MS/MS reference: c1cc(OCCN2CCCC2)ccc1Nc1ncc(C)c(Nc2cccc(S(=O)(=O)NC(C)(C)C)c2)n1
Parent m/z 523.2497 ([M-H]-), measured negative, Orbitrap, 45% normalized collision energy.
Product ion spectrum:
425.151; 1.00 / 132.032; 0.36 / 410.128; 0.20 = C20H20N5O3S- / 290.116; 0.17 / 230.128; 0.14 / 353.070; 0.14 = C17H13N4O3S- / 424.143; 0.13 / 289.108; 0.11
